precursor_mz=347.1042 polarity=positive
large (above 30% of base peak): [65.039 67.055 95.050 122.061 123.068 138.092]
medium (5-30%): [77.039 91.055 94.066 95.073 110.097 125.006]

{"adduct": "[M+H]+", "neutral_mass": "346.0963", "formula": "C15H17F3N2O2S", "smiles": "CC(C)C#CC(=O)NCCN=S(=O)(c1ccccc1)C(F)(F)F", "name": "4-methyl-N-(2-{[oxo(phenyl)(trifluoromethyl)-lambda6-sulfanylidene]amino}ethyl)pent-2-ynamide", "instrument": "Bruker timsTOF Pro 2", "collision_energy": "60 eV", "ccs": "177.8"}
